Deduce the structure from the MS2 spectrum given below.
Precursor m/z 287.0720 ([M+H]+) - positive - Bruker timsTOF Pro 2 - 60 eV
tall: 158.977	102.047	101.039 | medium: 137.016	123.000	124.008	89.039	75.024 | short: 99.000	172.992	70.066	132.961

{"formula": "C13H16Cl2N2O", "name": "1-(3-aminopyrrolidin-1-yl)-3-(2,4-dichlorophenyl)propan-1-one", "smiles": "O=C(CCc1ccc(Cl)cc1Cl)N1CCC(N)C1"}
